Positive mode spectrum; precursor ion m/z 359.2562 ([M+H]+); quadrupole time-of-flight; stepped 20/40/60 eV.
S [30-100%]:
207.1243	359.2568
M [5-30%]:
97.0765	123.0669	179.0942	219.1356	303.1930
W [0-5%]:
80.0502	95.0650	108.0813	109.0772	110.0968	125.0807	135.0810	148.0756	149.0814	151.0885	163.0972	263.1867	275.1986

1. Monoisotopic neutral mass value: 358.2481
2. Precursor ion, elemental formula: C19H31N6O+
3. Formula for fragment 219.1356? C10H15N6+
4. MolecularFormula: C19H30N6O
5. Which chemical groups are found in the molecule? aniline nitrogen; pyrazole
6. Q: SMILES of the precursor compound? C(c1nnc(N2CCOCC3(CC3)C2)n1CC(C)C)n1nc(C)cc1C
